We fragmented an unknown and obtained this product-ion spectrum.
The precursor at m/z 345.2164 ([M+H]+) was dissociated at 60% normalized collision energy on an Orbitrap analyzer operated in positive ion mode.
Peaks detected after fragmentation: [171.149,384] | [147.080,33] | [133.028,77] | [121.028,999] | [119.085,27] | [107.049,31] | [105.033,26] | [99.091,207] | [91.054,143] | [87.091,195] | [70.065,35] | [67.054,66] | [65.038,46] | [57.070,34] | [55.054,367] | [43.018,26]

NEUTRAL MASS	344.2100
PRECURSOR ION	C20H29N2O3+
FORMULA	C20H28N2O3
RDBE	8
SMILES	C1CN(C2CCOCC2)CCN1C(=O)c1ccccc1OCC1CC1
